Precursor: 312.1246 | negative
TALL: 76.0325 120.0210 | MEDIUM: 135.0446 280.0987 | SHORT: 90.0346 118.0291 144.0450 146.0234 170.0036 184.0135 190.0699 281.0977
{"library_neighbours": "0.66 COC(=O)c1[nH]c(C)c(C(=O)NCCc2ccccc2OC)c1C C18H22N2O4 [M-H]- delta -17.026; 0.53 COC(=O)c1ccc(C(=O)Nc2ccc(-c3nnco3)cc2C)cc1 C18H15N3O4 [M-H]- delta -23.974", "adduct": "[M-H]-", "neutral_mass": "313.1314", "formula": "C18H19NO4", "fragments": "280.0987 C17H14NO3-, 135.0446 C8H7O2-, 120.0210 C7H4O2-, 76.0325 C6H4-", "groups": "ester, amide, methoxy, benzene ring", "name": "methyl 3-{[3-(1-methoxyethyl)phenyl]carbamoyl}benzoate", "smiles": "COC(=O)c1cccc(C(=O)Nc2cccc(C(C)OC)c2)c1", "instrument": "Bruker timsTOF Pro 2", "collision_energy": "60 eV", "ccs": "184.7"}
